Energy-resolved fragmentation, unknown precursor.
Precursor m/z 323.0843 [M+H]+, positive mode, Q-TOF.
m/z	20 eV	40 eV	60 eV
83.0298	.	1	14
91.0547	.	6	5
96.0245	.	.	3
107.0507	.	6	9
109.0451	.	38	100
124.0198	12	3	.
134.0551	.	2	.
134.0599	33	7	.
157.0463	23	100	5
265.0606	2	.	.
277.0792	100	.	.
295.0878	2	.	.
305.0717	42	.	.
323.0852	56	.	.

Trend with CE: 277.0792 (C14H11F2N2O2+) dominant early, 109.0451 (C7H6F+) dominant late.
Q: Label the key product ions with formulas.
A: 305.0717 C15H11F2N2O3+; 277.0792 C14H11F2N2O2+; 157.0463 C8H7F2O+; 134.0599 C8H8NO+; 109.0451 C7H6F+
Q: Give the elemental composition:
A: C15H12F2N2O4
Q: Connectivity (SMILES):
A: O=C(NCc1ccccc1OC(F)F)c1ccc(C(=O)O)nc1
Q: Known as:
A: 5-({[2-(difluoromethoxy)phenyl]methyl}carbamoyl)pyridine-2-carboxylic acid
